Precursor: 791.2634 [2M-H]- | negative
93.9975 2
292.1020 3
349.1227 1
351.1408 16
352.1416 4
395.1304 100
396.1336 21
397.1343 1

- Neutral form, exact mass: 396.1355
- Predicted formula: C18H24N2O6S
- Structure, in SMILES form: C(=O)(c1ccc(OC)c(S(=O)(=O)NC)c1)N1C(C(=O)O)CC2CCCCC21
- Instrument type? Bruker timsTOF Pro 2
- CE: 20/40/60 eV combined
- CCS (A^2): 266.6
